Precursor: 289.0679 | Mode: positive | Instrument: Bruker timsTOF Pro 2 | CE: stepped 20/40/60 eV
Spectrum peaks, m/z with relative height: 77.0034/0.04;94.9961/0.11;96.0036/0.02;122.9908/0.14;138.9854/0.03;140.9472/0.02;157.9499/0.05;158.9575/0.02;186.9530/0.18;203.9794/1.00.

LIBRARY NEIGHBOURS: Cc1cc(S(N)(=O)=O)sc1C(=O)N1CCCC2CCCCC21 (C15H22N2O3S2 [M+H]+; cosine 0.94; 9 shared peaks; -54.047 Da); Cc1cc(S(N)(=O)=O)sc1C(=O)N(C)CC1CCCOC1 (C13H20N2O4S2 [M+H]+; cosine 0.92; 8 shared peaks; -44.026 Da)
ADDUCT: [M+H]+
NEUTRAL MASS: 288.0602
CANDIDATE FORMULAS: C11H16N2O3S2 (+1.4 ppm), C6H8F4N6O3 (+4.2 ppm), C12H17O4PS (+7.3 ppm); 55 CHNOPSFCl formulas within 10 ppm
FORMULA: C11H16N2O3S2
FRAGMENTS: 203.9794 C6H6NO3S2+, 186.9530 C6H3O3S2+, 157.9499 C5H2O2S2+, 122.9908 C6H3OS+, 94.9961 C5H3S+
SMILES: CCN(C(=O)c1sc(S(N)(=O)=O)cc1C)C1CC1
